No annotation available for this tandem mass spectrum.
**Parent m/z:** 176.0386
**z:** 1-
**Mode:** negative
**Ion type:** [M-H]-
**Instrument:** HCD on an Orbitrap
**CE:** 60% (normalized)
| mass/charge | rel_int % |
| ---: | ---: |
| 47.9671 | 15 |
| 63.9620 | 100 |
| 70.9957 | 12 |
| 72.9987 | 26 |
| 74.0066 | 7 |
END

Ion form [M-H]-; neutral M computed as 176.0386 + 1.0073 = 177.0459.
Q: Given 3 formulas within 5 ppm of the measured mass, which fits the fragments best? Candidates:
C6H11NO3S -0.5 ppm, 100%
C4H5F2N5O -1.9 ppm, 0%
C7H4FN5 +4.5 ppm, 0%
m/z 72.9987 -> C2H3NS- (from C6H11NO3S); no match within C7H4FN5.
The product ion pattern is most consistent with C6H11NO3S (mass error -0.5 ppm, RDBE 2).
Observed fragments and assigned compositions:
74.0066 C2H4NS-, loss of C4H6O3
72.9987 C2H3NS-, loss of C4H7O3
70.9957 C3H3S-, loss of C3H7NO3
47.9671 OS-, loss of C6H10NO2
Bond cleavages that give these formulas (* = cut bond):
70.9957 *[S+](*)CC=C
Classify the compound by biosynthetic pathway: Amino acids and Peptides / Small peptides / Aminoacids
Best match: Alliin (C6H11NO3S), SMILES C=CC[S+]([O-])CC(N)C(=O)O
